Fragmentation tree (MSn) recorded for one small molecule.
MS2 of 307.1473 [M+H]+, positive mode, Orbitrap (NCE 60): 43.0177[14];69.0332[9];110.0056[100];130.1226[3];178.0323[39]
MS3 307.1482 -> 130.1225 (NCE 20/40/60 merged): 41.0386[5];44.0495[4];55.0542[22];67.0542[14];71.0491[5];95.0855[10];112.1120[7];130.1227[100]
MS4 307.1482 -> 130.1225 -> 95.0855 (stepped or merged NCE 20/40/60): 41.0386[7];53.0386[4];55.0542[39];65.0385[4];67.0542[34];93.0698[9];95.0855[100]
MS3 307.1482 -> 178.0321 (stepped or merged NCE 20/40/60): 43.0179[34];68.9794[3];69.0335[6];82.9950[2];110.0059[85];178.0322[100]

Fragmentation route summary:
C16H23N2O2S+ -(C9H7NOS)-> C7H16NO+ -(H5NO)-> C7H11+
C16H23N2O2S+ -(C7H15NO)-> C9H8NOS+
MolecularFormula: C16H22N2O2S
What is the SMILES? C(CO)C1CCCN(Cc2nc(-c3cccs3)oc2C)C1
